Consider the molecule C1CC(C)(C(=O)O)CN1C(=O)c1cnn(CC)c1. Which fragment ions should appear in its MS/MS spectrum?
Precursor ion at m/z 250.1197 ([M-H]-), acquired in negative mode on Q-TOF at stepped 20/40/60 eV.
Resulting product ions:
67.032 6 C3H3N2-
95.062 43 C5H7N2-
138.068 41 C6H8N3O-
206.130 83 C11H16N3O-
250.120 100 C12H16N3O3-
CCS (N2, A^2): 162.0
